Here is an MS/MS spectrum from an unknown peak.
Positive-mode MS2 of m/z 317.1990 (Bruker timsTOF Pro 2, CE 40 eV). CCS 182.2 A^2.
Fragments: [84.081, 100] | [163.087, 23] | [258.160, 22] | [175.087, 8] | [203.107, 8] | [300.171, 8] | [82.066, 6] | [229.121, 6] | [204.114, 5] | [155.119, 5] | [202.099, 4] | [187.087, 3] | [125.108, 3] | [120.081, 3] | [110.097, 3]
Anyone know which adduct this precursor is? [M+NH4]+. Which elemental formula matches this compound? C14H25N3O2S. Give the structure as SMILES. C(c1c[nH]nc1C(C)(C)C)N1CCC(C)S(=O)(=O)CC1.
